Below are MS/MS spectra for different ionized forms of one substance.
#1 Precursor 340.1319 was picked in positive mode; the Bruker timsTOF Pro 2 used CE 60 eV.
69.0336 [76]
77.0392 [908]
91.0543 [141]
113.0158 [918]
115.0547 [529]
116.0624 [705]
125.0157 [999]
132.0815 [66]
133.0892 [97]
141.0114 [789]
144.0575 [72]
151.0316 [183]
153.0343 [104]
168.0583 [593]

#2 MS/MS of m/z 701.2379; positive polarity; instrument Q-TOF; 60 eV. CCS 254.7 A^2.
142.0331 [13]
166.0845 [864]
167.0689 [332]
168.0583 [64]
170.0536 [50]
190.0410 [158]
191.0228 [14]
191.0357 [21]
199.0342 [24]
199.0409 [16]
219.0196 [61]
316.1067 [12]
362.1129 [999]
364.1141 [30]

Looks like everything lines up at 339.1246 from 340.1319 as [M+H]+, 339.1243 from 701.2379 as [2M+Na]+ neutral.
Identify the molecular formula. C17H22ClNO4. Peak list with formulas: from the [M+H]+ precursor, 141.0114 C7H6ClO+, 125.0157 C7H6Cl+, 116.0624 C9H8+, 113.0158 C6H6Cl+, 77.0392 C6H5+. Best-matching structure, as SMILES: CCC1OCCC1C(=O)NC(CC)(C(=O)O)c1ccc(Cl)cc1.
